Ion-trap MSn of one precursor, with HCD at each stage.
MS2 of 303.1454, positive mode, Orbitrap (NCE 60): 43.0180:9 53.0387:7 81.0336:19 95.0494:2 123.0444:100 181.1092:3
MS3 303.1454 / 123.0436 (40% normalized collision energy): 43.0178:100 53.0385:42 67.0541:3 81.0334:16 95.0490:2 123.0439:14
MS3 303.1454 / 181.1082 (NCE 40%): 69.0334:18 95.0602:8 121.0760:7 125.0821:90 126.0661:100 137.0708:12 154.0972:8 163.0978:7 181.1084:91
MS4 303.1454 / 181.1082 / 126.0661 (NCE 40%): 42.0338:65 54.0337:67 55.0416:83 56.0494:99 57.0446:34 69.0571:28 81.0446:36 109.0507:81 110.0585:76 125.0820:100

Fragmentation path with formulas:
C15H19N4O3+, minus C8H12N4O gives C7H7O2+
C15H19N4O3+, minus C7H6O2 gives C8H13N4O+, minus C3H5N gives C5H8N3O+
adduct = [M+H]+
formula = C15H18N4O3
smiles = Cc1cc(C(=O)Nc2nn(C)c3c2CC(C)C(=O)N3)c(C)o1
